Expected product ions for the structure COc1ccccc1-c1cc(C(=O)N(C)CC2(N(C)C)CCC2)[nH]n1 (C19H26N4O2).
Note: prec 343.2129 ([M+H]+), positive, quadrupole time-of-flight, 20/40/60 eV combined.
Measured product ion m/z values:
201.067; 1.00 / 343.213; 0.72 /
298.156; 0.48 / 112.113; 0.18 /
130.043; 0.16 / 115.055; 0.11 /
186.043; 0.09 / 84.082; 0.08 /
102.047; 0.06 / 98.097; 0.05 /
219.077; 0.03
